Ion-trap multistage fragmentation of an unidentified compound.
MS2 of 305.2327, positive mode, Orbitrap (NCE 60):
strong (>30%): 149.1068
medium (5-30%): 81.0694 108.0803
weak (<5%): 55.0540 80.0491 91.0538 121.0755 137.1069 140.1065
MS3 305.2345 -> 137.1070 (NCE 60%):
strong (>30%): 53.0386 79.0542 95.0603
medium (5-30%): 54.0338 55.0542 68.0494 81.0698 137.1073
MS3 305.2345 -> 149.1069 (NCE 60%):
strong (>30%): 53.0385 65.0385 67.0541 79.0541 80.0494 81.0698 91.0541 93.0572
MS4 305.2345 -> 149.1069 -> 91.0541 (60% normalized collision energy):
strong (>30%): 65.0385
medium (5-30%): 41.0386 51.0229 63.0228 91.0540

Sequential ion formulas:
C17H29N4O+ -(C9H16N2O)-> C8H13N2+
C17H29N4O+ -(C8H16N2O)-> C9H13N2+ -(C2H6N2)-> C7H7+
{"adduct": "[M+H]+", "formula": "C17H28N4O", "smiles": "Cc1nc(CNC(=O)C2CCN(C)C(C)C2)c2n1CCCC2"}
